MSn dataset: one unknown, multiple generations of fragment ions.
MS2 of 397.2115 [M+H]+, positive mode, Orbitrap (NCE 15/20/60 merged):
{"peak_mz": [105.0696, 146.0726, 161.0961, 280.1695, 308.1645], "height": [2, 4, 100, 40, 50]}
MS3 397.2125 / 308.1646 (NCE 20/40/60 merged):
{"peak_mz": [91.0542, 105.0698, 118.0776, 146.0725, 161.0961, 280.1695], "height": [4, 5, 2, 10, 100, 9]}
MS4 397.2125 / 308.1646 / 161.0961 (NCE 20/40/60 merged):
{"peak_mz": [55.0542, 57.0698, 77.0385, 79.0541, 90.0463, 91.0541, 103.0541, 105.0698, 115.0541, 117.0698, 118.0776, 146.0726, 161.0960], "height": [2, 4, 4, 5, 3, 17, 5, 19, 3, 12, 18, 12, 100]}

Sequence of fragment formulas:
C23H29N2O4+, minus C3H7NO2 gives C20H22NO2+, minus C9H9NO gives C11H13O+
1. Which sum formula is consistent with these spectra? C23H28N2O4
2. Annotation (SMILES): COC(=O)CNC(=O)C(Cc1ccccc1)NC(=O)c1ccc(C(C)(C)C)cc1
